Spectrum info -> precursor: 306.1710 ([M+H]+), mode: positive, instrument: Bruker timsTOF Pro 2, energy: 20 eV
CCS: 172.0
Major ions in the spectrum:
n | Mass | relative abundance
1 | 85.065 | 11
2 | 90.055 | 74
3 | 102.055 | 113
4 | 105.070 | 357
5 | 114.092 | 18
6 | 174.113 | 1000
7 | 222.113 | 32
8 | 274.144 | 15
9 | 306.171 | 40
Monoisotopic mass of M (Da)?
305.1627
Ion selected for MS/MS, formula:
C17H24NO4+
Which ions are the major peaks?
222.113 C12H16NO3+; 174.113 C8H16NO3+; 105.070 C8H9+; 102.055 C4H8NO2+; 90.055 C3H8NO2+
Looking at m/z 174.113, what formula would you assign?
C8H16NO3+
From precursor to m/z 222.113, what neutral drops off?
C5H8O
Provide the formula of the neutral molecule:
C17H23NO4
State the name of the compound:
methyl 2-[2-(2-methylphenyl)-N-(oxan-4-yl)acetamido]acetate
Inferred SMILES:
COC(=O)CN(C(=O)Cc1ccccc1C)C1CCOCC1
